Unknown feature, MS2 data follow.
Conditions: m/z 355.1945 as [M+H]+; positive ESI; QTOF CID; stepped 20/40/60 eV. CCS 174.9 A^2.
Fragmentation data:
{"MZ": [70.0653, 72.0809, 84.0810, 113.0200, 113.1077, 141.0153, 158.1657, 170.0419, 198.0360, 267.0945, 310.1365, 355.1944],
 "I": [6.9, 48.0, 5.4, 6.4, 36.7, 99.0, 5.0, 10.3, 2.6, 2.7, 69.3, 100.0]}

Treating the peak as [M+H]+ leaves a neutral of 355.1945 - 1.0073 = 354.1872 Da.
Against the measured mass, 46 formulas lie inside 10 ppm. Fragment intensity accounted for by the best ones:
C10H24F2N10S -0.5 ppm, 100%
C12H22N10O3 -1.2 ppm, 100%
C17H24F2N4O2 +1.4 ppm, 100%
NOTE: C17H24F2N4O2 and C12H22N10O3 tie on coverage -> reporting C17H24F2N4O2 (+1.4 ppm, RDBE 7)
Going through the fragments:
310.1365 C15H18F2N3O2+, loss of dimethylamine or ethylamine (C2H7N)
170.0419 C8H6F2NO+, loss of C9H19N3O
158.1657 C8H20N3+, loss of C9H5F2NO2
141.0153 C7H3F2O+, loss of C10H22N4O
113.1077 C6H13N2+, loss of C11H12F2N2O2
113.0200 C6H3F2+, loss of C11H22N4O2
84.0810 C5H10N+, loss of C12H15F2N3O2
72.0809 C4H10N+, loss of C13H15F2N3O2
70.0653 C4H8N+, loss of C13H17F2N3O2
Which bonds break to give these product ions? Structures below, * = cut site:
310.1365 *CCN1CCN(C(=O)CNC(=O)c2ccc(F)cc2F)CC1
170.0419 *CNC(=O)c1ccc(F)cc1F
158.1657 *N1CCN(CCN(C)C)CC1
141.0153 *C(=O)c1ccc(F)cc1F
Formula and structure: C17H24F2N4O2; CN(C)CCN1CCN(C(=O)CNC(=O)c2ccc(F)cc2F)CC1
